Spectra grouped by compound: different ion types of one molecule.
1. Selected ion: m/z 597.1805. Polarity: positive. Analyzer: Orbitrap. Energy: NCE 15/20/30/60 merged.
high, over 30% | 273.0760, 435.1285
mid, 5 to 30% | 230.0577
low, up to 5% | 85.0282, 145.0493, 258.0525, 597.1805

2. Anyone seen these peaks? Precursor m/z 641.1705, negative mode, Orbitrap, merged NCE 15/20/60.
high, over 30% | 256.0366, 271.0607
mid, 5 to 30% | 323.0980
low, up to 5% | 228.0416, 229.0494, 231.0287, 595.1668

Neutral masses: 596.1732 from 597.1805 as [M+H]+; 596.1723 from 641.1705 as [M+HCOO]-.
Which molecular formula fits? C27H32O15. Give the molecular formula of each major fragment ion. from the [M+HCOO]- precursor, 323.0980 C12H19O10-, 271.0607 C15H11O5-, 256.0366 C14H8O5-. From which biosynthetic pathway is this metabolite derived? Polyketides; Xanthones; Methyl xanthones. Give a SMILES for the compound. COc1cc(OC2OC(COC3OC(CO)C(O)C(O)C3O)C(O)C(O)C2O)c2c(c1)cc(O)c1c(=O)cc(C)oc12. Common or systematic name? Isorubrofusarin-6-O-|A-gentiobioside. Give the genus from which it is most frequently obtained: Senna.
